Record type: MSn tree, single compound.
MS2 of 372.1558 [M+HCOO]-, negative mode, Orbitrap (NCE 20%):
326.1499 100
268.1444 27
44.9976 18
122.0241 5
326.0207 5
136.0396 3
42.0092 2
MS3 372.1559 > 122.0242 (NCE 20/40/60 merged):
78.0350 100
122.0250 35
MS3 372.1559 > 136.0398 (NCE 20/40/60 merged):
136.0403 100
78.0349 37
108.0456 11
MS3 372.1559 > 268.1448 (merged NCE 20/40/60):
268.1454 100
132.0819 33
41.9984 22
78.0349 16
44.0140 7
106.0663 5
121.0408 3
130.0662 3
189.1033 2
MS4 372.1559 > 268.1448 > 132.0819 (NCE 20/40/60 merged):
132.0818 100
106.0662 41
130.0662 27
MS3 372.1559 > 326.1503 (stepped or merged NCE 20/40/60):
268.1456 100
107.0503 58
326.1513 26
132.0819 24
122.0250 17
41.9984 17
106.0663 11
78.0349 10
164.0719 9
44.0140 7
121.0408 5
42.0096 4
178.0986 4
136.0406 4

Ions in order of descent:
C19H22N3O5- -(C13H18N2O3)-> C6H4NO2-
C19H22N3O5- -(C3H4O4)-> C16H18N3O- -(C7H8N2O)-> C9H10N-
C19H22N3O5- -(CH2O2)-> C18H20N3O3-
So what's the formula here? C18H21N3O3. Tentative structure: Cc1ccc(OCC(=O)NCCCNC(=O)c2cccnc2)cc1.
